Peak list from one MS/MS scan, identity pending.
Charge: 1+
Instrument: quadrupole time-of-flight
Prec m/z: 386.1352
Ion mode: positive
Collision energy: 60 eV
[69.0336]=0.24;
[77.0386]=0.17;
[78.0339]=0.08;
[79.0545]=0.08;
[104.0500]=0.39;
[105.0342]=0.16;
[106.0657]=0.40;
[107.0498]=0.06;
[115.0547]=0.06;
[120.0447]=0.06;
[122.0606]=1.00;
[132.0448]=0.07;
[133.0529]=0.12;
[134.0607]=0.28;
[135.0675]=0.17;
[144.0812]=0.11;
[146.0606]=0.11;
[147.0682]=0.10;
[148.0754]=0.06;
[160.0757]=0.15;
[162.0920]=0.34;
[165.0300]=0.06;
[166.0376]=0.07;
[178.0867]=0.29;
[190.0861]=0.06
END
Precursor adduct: [M+H]+
What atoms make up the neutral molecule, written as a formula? C19H19N3O6
Deduced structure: COc1ccc([N+](=O)[O-])cc1NC(=O)COc1cccc(N2CCCC2=O)c1
